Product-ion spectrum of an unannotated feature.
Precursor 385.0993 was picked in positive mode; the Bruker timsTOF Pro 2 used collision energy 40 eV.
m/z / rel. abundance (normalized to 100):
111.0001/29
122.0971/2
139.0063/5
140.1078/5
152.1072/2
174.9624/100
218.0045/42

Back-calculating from [M+H]+, 385.0993 - 1.0073 yields a neutral mass of 384.0920 Da.
Taking C17H21ClN2O4S from the 175 candidates at 10 ppm (+2.5 ppm error, RDBE 8).
Major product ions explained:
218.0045 C8H9ClNO2S+, loss of C9H13NO2
174.9624 C6H4ClO2S+, loss of C11H18N2O2
140.1078 C8H14NO+, loss of C9H8ClNO3S
111.0001 C6H4Cl+, loss of C11H18N2O4S
Rough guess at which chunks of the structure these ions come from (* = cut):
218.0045 *CN(C)S(=O)(=O)c1ccc(Cl)cc1
174.9624 *S(=O)(=O)c1ccc(Cl)cc1
140.1078 *N1CC2C3CCC(O3)C2C1
111.0001 *c1ccc(Cl)cc1
It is 4-chloro-N-methyl-N-(2-{10-oxa-4-azatricyclo[5.2.1.0,2,6]decan-4-yl}-2-oxoethyl)benzene-1-sulfonamide, C17H21ClN2O4S; SMILES string CN(CC(=O)N1CC2C3CCC(O3)C2C1)S(=O)(=O)c1ccc(Cl)cc1.
